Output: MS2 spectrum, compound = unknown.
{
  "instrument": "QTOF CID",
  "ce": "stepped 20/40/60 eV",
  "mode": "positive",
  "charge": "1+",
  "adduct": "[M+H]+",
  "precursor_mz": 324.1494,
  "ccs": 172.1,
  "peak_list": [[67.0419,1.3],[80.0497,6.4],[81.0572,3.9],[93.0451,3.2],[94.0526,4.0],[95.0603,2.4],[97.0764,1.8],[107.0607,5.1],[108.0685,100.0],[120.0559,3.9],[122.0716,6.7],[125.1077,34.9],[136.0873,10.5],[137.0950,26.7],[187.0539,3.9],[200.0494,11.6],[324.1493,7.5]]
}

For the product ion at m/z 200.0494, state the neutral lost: C7H12N2
Identify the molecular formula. C14H21N5O2S
Write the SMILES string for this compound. CCn1nc(C)c(S(=O)(=O)Nc2cccnc2N(C)C)c1C
